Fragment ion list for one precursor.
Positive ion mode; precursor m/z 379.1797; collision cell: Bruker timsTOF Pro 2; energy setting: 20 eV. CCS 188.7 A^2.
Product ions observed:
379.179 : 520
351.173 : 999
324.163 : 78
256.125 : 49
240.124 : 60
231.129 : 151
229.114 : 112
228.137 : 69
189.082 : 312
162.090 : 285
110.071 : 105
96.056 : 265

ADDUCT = [M+H]+
FORMULA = C19H19FN8
RDBE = 14
GROUPS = aniline nitrogen; benzene ring; pyrazole; aryl fluoride
SMILES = CC1(C)Cc2c(cnn2-c2ccc(F)cc2)CN(c2nccn3nnnc23)C1
